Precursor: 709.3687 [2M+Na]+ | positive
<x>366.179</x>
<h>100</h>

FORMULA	C19H25N3O3
INSTRUMENT	Bruker timsTOF Pro 2
COLLISION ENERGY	40 eV
CCS	257.6
